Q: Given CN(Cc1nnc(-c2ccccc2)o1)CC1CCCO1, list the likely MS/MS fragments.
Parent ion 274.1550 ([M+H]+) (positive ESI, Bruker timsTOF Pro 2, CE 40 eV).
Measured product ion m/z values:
strong (>30%): 128.1079 [C7H14NO+] 84.0811 [C5H10N+]
medium (5-30%): 85.0649 [C5H9O+] 83.0491 [C5H7O+]
weak (<5%): 67.0544 [C5H7+] 100.0761 [C5H10NO+]
